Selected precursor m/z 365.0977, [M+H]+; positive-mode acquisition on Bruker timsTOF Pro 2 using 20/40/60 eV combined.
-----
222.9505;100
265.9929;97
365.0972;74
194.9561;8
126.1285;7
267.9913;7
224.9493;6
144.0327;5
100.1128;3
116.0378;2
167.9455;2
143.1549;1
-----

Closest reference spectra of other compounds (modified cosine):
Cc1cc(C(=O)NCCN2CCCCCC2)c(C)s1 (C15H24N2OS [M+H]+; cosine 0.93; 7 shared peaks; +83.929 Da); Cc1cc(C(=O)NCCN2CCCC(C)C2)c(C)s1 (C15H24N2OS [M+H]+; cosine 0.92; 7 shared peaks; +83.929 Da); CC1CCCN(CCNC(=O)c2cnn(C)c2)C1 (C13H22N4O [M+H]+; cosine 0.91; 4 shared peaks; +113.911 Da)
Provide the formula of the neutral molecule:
C16H21BrN4O
Main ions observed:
265.9929 C10H9BrN3O+, 222.9505 C8H4BrN2O+, 194.9561 C7H4BrN2+
What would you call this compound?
5-bromo-N-[2-(3-methylpiperidin-1-yl)ethyl]-1H-pyrrolo[2,3-b]pyridine-3-carboxamide
Output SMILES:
CC1CCCN(CCNC(=O)c2c[nH]c3ncc(Br)cc23)C1
